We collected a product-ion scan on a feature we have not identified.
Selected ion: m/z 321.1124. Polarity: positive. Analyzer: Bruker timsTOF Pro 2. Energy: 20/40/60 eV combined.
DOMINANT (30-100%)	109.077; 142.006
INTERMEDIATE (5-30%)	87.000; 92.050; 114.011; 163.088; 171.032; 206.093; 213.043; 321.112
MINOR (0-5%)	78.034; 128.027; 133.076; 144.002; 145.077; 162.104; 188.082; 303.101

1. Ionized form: [M+H]+
2. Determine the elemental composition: C15H17ClN4O2
3. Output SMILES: Cn1cc(Cl)cc1C(=O)NCCC(=O)NCc1ccccn1
